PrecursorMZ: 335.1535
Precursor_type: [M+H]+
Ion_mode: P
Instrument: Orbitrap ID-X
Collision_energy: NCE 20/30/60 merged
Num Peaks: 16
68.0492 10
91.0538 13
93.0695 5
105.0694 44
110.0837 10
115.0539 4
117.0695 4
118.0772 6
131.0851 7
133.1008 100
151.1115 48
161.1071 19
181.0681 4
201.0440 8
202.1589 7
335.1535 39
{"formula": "C16H22N4O2S", "smiles": "Cc1cc(C)c(C)c(S(=O)(=O)N2CCC(n3ccnn3)C2)c1C"}
